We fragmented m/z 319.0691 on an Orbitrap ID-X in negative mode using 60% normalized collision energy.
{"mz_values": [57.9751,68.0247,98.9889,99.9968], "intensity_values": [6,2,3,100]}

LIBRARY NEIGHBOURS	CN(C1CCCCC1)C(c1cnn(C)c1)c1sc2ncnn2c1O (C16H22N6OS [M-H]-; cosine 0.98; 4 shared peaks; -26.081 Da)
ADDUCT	[M-H]-
CANDIDATE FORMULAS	C10H21FO6S2 (+0.1 ppm), C14H16N4OS2 (-0.6 ppm), C17H15F2O2P (-4.4 ppm); 42 CHNOPSFCl formulas within 5 ppm
FORMULA	C14H16N4OS2
SMILES	Oc1c(C(c2ccsc2)N2CCCCC2)sc2ncnn12
